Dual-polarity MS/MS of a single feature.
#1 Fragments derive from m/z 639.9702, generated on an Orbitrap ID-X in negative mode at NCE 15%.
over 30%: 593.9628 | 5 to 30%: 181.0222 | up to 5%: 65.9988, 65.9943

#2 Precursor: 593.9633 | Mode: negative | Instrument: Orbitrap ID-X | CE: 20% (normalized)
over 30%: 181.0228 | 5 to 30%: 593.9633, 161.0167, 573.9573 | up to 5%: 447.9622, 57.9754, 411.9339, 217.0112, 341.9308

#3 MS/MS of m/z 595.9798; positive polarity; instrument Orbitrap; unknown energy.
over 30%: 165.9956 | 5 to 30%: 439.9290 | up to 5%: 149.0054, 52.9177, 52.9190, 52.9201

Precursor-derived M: 594.9720 from 639.9702 as [M+HCOO]-, 594.9706 from 593.9633 as [M-H]-, 594.9725 from 595.9798 as [M+H]+.
Formula	C20H14Cl3F6N3O3S
Fragments	from the [M+HCOO]- precursor, 593.9628 C20H13Cl3F6N3O3S-
Smiles	Cc1cc(C2=NOC(c3cc(Cl)c(Cl)c(Cl)c3)(C(F)(F)F)C2)sc1C(=O)NCC(=O)NCC(F)(F)F
Name	Lotilaner
